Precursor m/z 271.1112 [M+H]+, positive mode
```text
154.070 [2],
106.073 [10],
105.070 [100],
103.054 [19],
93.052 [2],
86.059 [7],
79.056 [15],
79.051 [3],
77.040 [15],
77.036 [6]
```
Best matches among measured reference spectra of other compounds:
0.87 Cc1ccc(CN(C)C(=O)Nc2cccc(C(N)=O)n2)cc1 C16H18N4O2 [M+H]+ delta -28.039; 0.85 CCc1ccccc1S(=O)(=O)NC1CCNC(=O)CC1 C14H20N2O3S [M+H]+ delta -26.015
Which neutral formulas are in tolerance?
C12H18N2O3S (+0.4 ppm), C12H15F5O (-1.4 ppm), C12H16ClFN4 (-3.1 ppm), C9H16F2N2O5 (+4.4 ppm), C8H17F2N4O2P (-6.6 ppm); 30 CHNOPSFCl formulas within 10 ppm
Anyone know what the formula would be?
C12H18N2O3S
Putative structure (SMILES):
Cc1ccc(C)c(S(=O)(=O)NCCCC(N)=O)c1
Annotated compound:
4-(2,5-dimethylbenzenesulfonamido)butanamide
Instrument:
Bruker timsTOF Pro 2
Energy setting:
40 eV
Collision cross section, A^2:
223.9
